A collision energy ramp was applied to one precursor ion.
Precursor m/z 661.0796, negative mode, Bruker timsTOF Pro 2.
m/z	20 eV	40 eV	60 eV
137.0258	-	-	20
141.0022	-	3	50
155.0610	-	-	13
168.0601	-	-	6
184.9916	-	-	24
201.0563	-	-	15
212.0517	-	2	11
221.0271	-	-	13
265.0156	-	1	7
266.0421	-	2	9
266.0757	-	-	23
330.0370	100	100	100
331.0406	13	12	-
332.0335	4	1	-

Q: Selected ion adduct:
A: [2M-H]-
Q: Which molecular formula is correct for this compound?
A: C12H11F2N3O4S
Q: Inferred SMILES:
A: O=C(O)c1ccc(S(=O)(=O)Nc2cnn(CC(F)F)c2)cc1
